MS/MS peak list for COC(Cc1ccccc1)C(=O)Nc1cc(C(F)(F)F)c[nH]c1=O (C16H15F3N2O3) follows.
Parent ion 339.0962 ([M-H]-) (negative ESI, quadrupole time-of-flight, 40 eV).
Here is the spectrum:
157.0217/38.7% C6H3F2N2O-
176.0202/10.6% C6H3F3N2O-
177.0286/100.0% C6H4F3N2O-
187.0126/4.0% C7H2F3N2O-
203.0074/19.6% C7H2F3N2O2-
233.0179/3.1% C8H4F3N2O3-
260.0523/5.9%
287.0627/5.3% C15H9F2N2O2-
289.0587/2.7% C15H8F3N2O-
307.0699/24.2% C15H10F3N2O2-
